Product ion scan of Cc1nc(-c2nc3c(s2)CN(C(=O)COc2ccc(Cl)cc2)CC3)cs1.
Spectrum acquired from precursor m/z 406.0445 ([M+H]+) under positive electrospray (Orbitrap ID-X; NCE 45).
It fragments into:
Major, >30%: [236.031]
Moderate, 5-30%: [209.020, 220.012]
Minor, <5%: [96.003, 210.028, 238.046, 279.049]
